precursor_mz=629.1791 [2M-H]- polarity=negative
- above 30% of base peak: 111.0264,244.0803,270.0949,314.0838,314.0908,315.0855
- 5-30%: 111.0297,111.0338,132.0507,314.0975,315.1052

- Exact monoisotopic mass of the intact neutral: 315.0929
- Formula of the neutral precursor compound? C17H17NO3S
- Connectivity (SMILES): c1(C)cc(C(=O)Nc2ccc(C3CC3C(=O)O)cc2)c(C)s1
- Instrument: Bruker timsTOF Pro 2
- Energy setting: 60 eV
- CCS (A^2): 247.7
